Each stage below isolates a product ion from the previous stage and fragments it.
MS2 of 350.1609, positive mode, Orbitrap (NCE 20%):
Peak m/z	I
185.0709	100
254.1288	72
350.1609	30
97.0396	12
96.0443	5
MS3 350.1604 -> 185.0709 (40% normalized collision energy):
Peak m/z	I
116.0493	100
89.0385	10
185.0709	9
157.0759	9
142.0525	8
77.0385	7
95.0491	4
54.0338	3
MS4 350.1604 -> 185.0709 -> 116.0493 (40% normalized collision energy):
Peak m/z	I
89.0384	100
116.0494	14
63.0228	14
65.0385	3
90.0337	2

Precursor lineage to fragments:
C19H20N5O2+ -(C8H11N3O)-> C11H9N2O+
{"adduct": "[M+H]+", "formula": "C19H19N5O2", "smiles": "c1cccc(-c2cc(C(=O)N3CCC(Oc4ccncn4)C3)n(C)n2)c1"}
